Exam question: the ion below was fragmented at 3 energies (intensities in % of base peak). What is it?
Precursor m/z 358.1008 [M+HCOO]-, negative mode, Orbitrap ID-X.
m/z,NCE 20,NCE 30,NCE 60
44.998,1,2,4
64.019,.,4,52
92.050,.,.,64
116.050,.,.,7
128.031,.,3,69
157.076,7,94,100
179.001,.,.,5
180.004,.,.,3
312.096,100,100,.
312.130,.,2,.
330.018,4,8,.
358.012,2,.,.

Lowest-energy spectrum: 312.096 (C17H12F2N3O-) on top. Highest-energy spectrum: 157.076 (C10H9N2-) on top.
- Which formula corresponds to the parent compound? C17H13F2N3O
- Top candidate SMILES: Cc1c(C(=O)Nc2cc(F)cc(F)c2)cnn1-c1ccccc1
- Name: N-(3,5-difluorophenyl)-5-methyl-1-phenyl-1H-pyrazole-4-carboxamide
